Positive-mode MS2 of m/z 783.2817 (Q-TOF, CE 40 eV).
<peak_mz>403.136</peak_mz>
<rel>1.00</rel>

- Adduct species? [2M+Na]+
- Which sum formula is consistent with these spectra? C18H19F3N4O2
